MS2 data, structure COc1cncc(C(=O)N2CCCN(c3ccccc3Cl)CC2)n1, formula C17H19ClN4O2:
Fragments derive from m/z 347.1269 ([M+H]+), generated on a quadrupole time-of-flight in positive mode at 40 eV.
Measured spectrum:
30-100%: m/z 109.0403	137.0352
5-30%: m/z 130.0657	131.0730	136.0512	140.0270	166.0425	166.0616	180.0773	194.0935
0-5%: m/z 192.0780	220.1084
